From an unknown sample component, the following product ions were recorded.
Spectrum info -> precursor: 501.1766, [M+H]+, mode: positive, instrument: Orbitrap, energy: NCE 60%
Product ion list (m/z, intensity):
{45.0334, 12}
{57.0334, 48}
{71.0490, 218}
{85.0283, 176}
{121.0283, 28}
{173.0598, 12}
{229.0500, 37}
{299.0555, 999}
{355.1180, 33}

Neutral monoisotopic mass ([M+H]+): 501.1766 - 1.0073 = 500.1693 Da
Q: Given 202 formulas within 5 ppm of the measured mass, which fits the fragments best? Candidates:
C25H26F2N4O3S -0.1 ppm, 100%
C27H24N4O6 -0.5 ppm, 100%
C24H28ClF3N2O4 +0.7 ppm, 100%
C26H28O10 +2.2 ppm, 100%
Coverage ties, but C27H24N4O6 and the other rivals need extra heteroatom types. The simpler C26H28O10 is right (+2.2 ppm; RDBE 13).
Here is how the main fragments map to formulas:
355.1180 C20H19O6+, loss of an anhydro-deoxyhexose (C6H10O4)
299.0555 C16H11O6+, loss of C10H18O4
229.0500 C13H9O4+, loss of C13H20O6
85.0283 C4H5O2+, loss of C22H24O8
71.0490 C4H7O+, loss of C22H22O9
57.0334 C3H5O+, loss of C23H24O9
Compound: Baohuoside II. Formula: C26H28O10. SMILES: CC(C)=CCc1c(O)cc(O)c2c(=O)c(OC3OC(C)C(O)C(O)C3O)c(-c3ccc(O)cc3)oc12.
Assigned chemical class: Phenylpropanoids and polyketides / Flavonoids
